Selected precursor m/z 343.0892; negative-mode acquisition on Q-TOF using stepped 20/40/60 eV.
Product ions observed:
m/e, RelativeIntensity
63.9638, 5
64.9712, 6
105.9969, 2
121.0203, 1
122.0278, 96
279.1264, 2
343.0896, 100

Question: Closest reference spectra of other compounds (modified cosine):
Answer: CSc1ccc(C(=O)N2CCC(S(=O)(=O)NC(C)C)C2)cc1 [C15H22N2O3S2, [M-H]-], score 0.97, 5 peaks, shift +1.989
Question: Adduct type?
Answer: [M-H]-
Question: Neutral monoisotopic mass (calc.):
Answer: 344.0961
Question: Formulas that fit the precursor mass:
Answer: C15H21ClN2O3S (+1.0 ppm), C18H17ClF4 (+2.9 ppm), C13H12N8O4 (-4.9 ppm); 93 CHNOPSFCl formulas within 10 ppm
Question: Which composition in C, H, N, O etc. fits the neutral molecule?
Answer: C15H21ClN2O3S
Question: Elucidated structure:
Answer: Cc1ccc(C(=O)N2CCC(S(=O)(=O)NC(C)C)C2)c(Cl)c1
